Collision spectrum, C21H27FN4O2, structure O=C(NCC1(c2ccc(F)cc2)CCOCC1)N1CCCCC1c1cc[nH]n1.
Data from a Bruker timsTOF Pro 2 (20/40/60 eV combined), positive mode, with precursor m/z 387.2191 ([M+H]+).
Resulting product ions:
[81.045:86] <C4H5N2+>, [107.061:54] <C6H7N2+>, [135.092:574], [152.119:999], [178.098:48] <C9H12N3O+>
